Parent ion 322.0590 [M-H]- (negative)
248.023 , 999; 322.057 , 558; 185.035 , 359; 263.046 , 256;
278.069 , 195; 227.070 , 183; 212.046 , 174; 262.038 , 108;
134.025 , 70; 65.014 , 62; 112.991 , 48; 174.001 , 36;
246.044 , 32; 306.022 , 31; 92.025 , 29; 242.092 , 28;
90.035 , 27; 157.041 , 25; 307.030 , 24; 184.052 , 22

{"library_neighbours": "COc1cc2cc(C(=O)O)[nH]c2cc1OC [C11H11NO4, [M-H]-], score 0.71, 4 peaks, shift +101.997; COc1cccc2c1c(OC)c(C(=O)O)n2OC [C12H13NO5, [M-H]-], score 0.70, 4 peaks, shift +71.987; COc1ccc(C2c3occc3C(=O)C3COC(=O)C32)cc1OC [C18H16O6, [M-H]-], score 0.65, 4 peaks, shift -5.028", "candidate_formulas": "C7H10F5N5O4 (+3.0 ppm), C7H19ClFN5O2S2 (+3.1 ppm), C14H14ClN3O4 (-3.1 ppm), C7H13F4N5O3S (-3.9 ppm), C9H11F2N5O6 (-4.5 ppm); 36 CHNOPSFCl formulas within 5 ppm", "formula": "C14H14ClN3O4", "precursor_ion": "C14H13ClN3O4-", "neutral_losses": "CO2 (carbon dioxide) to 278.069", "smiles": "COc1ccc(CNc2nc(Cl)cnc2C(=O)O)c(OC)c1", "instrument": "Orbitrap ID-X, MSn scans merged into one pseudo-MS2", "collision_energy": "NCE 20/30/40/60 merged"}
